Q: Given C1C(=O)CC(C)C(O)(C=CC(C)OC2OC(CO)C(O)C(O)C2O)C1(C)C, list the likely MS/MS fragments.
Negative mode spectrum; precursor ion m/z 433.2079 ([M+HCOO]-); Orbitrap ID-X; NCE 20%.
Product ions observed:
mz,intensity,formula
433.2066,28,
387.2009,40,C19H31O8-
225.1493,23,C13H21O3-
179.0561,2,C6H11O6-
161.0458,21,C6H9O5-
159.0301,2,C6H7O5-
113.0245,4,C5H5O3-
101.0245,5,C4H5O3-
89.0245,2,C3H5O3-
71.0138,5,C3H3O2-
44.9980,100,CHO2-
